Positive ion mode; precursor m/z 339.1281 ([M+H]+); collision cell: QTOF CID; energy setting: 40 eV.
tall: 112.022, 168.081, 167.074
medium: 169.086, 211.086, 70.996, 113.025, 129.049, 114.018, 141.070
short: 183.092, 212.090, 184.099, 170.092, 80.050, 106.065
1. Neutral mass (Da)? 338.1201
2. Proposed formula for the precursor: C18H19N4OS+
3. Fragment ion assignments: 211.086 C13H11N2O+; 168.081 C12H10N+; 167.074 C12H9N+; 129.049 C5H9N2S+; 112.022 C5H6NS+
4. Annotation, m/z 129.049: C5H9N2S+
5. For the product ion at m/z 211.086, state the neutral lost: C5H8N2S
6. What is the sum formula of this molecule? C18H18N4OS
7. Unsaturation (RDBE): 12
8. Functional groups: urea, benzene ring, pyridine, thiazole
9. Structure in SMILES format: Cc1nc(CNC(=O)NC(c2ccccc2)c2ccncc2)cs1
